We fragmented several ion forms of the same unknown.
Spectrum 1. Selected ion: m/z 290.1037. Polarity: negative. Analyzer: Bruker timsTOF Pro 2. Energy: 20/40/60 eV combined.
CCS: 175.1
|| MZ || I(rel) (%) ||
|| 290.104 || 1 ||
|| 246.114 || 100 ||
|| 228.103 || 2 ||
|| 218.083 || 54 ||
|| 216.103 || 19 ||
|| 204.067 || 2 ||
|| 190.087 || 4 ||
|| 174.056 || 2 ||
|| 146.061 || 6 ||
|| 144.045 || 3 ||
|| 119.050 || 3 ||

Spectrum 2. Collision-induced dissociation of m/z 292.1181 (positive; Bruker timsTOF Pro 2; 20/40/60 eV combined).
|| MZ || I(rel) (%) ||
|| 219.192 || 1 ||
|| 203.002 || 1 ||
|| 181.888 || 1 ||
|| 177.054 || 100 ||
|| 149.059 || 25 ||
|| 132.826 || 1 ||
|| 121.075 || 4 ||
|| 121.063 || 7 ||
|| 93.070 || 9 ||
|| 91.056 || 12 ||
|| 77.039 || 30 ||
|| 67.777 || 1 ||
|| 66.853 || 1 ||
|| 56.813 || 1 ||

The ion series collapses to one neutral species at 291.1110 from 290.1037 as [M-H]-; 291.1108 from 292.1181 as [M+H]+.
FORMULA	C15H17NO5
FRAGMENTS	from the [M-H]- precursor, 246.114 C14H16NO3-, 218.083 C12H12NO3-, 216.103 C13H14NO2-, 190.087 C11H12NO2-, 146.061 C9H8NO-
SMILES	O=C(NC(C(=O)O)c1ccc2c(c1)CCO2)C1CCCO1
